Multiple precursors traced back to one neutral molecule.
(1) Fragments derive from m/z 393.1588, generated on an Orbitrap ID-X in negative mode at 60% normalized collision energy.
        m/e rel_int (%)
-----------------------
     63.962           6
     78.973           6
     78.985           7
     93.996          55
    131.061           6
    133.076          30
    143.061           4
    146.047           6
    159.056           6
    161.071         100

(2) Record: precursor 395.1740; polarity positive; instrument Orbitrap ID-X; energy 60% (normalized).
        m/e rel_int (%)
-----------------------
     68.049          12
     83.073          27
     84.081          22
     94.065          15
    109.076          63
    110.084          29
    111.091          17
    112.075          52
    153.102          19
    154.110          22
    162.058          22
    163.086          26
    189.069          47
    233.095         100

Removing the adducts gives 394.1661 from 393.1588 as [M-H]-; 394.1667 from 395.1740 as [M+H]+.
1. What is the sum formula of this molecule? C18H26N4O4S
2. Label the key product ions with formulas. from the [M-H]- precursor, 161.071 C9H9N2O-; 133.076 C8H9N2-; 93.996 CH4NO2S-; 78.985 CH3O2S-; 78.973 HNO2S-
3. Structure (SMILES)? Cc1nn(CCNC(=O)C2CCN(S(C)(=O)=O)CC2)c(C)c1-c1ccco1
